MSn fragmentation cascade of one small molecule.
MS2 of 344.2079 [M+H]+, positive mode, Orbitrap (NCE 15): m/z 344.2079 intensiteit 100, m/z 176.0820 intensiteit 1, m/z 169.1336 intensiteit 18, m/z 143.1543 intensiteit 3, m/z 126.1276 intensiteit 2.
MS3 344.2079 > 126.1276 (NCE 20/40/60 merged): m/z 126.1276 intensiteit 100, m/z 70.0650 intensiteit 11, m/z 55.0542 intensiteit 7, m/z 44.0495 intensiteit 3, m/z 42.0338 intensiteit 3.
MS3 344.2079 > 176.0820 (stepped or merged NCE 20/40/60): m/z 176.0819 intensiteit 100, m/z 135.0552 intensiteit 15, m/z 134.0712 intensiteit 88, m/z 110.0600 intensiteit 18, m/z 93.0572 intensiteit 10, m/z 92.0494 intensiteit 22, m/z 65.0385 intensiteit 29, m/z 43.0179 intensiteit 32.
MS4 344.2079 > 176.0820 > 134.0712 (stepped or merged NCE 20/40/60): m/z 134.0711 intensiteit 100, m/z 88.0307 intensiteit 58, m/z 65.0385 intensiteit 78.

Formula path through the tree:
C18H26N5O2+ -(C10H10N4O2)-> C8H16N+
C18H26N5O2+ -(C9H16N2O)-> C9H10N3O+ -(C2H2O)-> C7H8N3+
formula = C18H25N5O2
smiles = Cc1nc(-c2cccc(NC(=O)NCCC3CCN(C)CC3)c2)no1
